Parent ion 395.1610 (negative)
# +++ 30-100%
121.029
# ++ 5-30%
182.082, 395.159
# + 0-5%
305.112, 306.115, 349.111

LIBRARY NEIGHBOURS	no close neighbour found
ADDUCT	[M-H]-
CANDIDATE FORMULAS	C22H24N2O5 (-0.6 ppm), C10H27F2N6O6P (-3.8 ppm), C13H23F3N8OS (+3.8 ppm), C14H25FN4O8 (+6.6 ppm), C22H24F4O2 (-7.5 ppm); 115 CHNOPSFCl formulas within 10 ppm
FORMULA	C22H24N2O5
GROUPS	amide; lactam; phenol; methoxy; benzene ring
SMILES	COc1ccc(C)cc1N1CC(C(=O)N2CCOc3cc(O)ccc3C2)CC1=O
INSTRUMENT	Bruker timsTOF Pro 2
COLLISION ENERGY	20 eV
CCS	206.6
